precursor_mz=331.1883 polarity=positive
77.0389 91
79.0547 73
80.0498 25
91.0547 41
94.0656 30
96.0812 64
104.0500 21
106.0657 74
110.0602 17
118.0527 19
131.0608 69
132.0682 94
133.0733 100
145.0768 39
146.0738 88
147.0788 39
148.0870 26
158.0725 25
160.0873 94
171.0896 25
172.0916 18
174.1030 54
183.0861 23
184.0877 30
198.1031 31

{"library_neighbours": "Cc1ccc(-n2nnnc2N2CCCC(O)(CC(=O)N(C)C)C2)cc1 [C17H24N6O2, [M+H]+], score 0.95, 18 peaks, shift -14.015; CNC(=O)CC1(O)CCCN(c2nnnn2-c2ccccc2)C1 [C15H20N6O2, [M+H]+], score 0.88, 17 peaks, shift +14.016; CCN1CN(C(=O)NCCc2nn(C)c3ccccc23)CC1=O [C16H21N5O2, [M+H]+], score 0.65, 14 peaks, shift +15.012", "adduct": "[M+H]+", "formula": "C16H22N6O2", "fragments": "110.0602 C6H8NO+; 106.0657 C7H8N+; 96.0812 C6H10N+; 94.0656 C6H8N+; 91.0547 C7H7+; 80.0498 C5H6N+; 79.0547 C6H7+; 77.0389 C6H5+", "diagnostic_ions": "77.0389 = phenyl", "smiles": "C1(O)(CC(=O)NC)CCCN(c2nnnn2-c2ccc(C)cc2)C1", "instrument": "Bruker timsTOF Pro 2", "collision_energy": "60 eV", "ccs": "177.2"}
